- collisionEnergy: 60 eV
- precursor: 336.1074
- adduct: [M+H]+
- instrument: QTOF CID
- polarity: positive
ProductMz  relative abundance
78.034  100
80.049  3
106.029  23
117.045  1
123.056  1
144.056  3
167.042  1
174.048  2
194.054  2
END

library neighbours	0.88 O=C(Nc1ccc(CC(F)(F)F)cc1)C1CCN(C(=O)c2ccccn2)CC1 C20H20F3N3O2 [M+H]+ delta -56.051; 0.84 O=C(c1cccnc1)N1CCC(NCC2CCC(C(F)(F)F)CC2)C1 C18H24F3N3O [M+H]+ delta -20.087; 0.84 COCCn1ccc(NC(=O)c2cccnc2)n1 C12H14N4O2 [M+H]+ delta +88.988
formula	C15H12F3N5O
fragments	106.029 C6H4NO+, 80.049 C5H6N+, 78.034 C5H4N+
groups	amide, nitrile, pyridine, trifluoromethyl
smiles	N#Cc1ccc(C(F)(F)F)nc1NCCNC(=O)c1cccnc1
name	N-(2-{[3-cyano-6-(trifluoromethyl)pyridin-2-yl]amino}ethyl)pyridine-3-carboxamide
